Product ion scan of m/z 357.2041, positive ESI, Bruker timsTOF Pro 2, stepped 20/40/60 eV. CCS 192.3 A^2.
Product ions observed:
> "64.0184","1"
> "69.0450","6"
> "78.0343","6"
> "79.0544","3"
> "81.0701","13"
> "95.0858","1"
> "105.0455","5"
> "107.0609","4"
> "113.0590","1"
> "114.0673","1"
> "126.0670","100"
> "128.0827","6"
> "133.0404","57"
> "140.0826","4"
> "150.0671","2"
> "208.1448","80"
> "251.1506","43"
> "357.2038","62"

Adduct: [M+H]+
Formula: C18H24N6O2
Groups: amide; nitrile
Smiles: N#Cc1ccc(C(=O)NC2CCCCC2Cc2nn(C)c(=O)n2C)n1C
